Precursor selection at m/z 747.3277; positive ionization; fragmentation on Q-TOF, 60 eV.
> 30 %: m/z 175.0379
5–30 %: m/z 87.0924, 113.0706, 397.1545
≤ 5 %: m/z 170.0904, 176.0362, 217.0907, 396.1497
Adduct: [2M+H]+
Neutral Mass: 373.1613
Formula: C17H22F3N3O3
Smiles: CC(C)Oc1ccc(CNC(=O)N2CCNC(=O)C2C)c(C(F)(F)F)c1
